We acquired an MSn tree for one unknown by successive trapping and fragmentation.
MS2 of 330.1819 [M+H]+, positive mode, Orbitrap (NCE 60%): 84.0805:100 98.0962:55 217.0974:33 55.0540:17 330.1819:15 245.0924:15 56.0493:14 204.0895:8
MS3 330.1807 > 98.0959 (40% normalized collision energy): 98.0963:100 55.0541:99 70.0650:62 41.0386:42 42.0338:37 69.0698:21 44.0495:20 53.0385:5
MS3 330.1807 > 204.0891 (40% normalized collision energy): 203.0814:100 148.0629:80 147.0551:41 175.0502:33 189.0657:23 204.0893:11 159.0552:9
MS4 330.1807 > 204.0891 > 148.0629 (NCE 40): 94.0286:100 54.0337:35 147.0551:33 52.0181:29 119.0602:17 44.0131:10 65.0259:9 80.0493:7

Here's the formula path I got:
C18H24N3O3+ -(C12H12N2O3)-> C6H12N+
C18H24N3O3+ -(C7H12NO)-> C11H12N2O2+ -(C3H4O)-> C8H8N2O+
- What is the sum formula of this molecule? C18H23N3O3
- Give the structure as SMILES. CCc1nc2cc3c(cc2n1CC(=O)N1CCCCC1)OCCO3
